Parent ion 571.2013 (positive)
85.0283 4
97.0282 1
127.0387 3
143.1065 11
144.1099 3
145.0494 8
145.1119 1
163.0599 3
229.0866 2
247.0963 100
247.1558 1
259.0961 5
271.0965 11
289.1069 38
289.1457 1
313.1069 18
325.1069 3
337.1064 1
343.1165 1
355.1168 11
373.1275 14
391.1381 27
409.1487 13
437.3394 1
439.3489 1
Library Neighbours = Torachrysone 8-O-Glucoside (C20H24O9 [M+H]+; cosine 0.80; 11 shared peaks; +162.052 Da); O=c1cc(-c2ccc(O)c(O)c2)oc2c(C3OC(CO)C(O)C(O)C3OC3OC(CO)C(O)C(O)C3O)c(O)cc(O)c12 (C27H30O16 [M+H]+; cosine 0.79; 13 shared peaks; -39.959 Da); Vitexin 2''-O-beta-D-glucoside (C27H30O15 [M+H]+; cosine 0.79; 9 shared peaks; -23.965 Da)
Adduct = [M+H]+
Formula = C26H34O14
Precursor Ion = C26H35O14+
Neutral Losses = C6H12O6 (a hexose) to 391.1381
Np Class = Polyketides / Naphthalenes
Name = Torachrysone gentiobioside
Smiles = COc1cc(OC2OC(COC3OC(CO)C(O)C(O)C3O)C(O)C(O)C2O)c2c(O)c(C(C)=O)c(C)cc2c1
Instrument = Orbitrap ID-X
Collision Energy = 15% (normalized)
